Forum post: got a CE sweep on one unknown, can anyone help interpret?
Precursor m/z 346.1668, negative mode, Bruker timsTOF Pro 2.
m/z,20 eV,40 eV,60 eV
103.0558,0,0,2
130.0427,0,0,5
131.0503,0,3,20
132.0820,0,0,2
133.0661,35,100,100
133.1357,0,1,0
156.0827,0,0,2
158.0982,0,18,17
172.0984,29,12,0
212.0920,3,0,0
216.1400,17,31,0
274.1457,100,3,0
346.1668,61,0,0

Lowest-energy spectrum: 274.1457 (C16H20NO3-) on top. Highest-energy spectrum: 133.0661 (C9H9O-) on top.
1. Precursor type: [M-H]-
2. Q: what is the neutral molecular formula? C19H25NO5
3. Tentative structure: O=C(O)CCN(C(=O)COc1ccc2c(c1)CCC2)C1CCOCC1
